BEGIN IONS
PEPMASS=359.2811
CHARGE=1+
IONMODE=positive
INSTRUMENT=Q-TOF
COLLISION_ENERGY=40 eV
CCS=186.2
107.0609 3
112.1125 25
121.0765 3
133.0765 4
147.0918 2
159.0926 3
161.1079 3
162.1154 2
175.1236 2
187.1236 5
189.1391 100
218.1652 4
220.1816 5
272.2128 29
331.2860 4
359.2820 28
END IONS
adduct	[M+H]+
precursor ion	C21H35N4O+
formula	C21H34N4O
rdbe	7
groups	lactam; tertiary amine; aniline nitrogen; pyridine; piperidine
smiles	CC(C)N1CCCC(N(C)CCC2CCN(c3ccncc3)CC2)C1=O
